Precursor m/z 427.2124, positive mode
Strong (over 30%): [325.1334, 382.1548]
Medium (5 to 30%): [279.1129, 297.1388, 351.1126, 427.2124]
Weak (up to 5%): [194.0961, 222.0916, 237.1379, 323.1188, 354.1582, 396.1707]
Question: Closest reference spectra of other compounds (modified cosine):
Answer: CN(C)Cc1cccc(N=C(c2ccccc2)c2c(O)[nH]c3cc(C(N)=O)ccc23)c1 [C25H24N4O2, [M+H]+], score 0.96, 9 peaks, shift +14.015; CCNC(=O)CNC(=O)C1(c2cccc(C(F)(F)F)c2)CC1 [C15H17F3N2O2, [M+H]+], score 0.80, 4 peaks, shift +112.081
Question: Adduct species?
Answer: [M+H]+
Question: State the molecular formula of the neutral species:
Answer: C26H26N4O2
Question: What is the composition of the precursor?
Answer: C26H27N4O2+
Question: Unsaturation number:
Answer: 16
Question: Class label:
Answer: Indoles and derivatives / Indolecarboxylic acids and derivatives
Question: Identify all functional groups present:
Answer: amide; tertiary amine; benzene ring; indole
Question: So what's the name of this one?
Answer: MEK inhibitor
Question: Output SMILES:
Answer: CNC(=O)c1ccc2c(C(=Nc3cccc(CN(C)C)c3)c3ccccc3)c(O)[nH]c2c1
Question: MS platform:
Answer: Orbitrap ID-X
Question: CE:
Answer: 30% (normalized)
